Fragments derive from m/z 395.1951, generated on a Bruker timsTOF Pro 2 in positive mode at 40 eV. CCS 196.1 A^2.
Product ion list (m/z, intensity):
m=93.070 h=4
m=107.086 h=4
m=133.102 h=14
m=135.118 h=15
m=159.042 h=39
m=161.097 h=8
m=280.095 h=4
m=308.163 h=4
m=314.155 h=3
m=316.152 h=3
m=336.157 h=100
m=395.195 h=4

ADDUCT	[M+H]+
NEUTRAL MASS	394.1868
CANDIDATE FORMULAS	C16H31N2O7P (+2.4 ppm), C21H25F3N2O2 (+2.6 ppm), C14H28FN6O4P (-3.9 ppm), C16H26N8O2S (-5.4 ppm), C14H31N6O3PS (-9.6 ppm); 94 CHNOPSFCl formulas within 10 ppm
FORMULA	C21H25F3N2O2
GROUPS	amide, benzene ring, trifluoromethyl
SMILES	CC(=O)NC12CC3CC(C1)CC(C(=O)NCc1cccc(C(F)(F)F)c1)(C3)C2
